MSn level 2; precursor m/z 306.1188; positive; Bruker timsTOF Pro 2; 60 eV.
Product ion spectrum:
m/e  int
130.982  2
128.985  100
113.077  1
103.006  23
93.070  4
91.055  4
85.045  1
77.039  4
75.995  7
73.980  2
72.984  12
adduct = [M+H]+
neutral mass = 305.1106
precursor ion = C13H19ClF2N3O+
fragments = 128.985 C4H2ClN2O+; 103.006 C3H4ClN2+; 93.070 C7H9+; 91.055 C7H7+
formula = C13H18ClF2N3O
smiles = CCn1ncc(Cl)c1C(=O)NC1(C(F)F)CCCCC1
